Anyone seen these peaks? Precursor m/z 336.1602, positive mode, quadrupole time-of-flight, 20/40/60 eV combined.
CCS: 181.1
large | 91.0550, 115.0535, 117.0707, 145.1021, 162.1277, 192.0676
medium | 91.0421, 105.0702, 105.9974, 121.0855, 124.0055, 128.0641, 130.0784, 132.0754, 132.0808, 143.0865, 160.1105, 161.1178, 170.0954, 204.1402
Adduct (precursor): [M+H]+. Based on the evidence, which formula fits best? C18H25NO3S. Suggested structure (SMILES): Cc1ccccc1C1(CNC(=O)CS(=O)(=O)C2CCCC2)CC1.
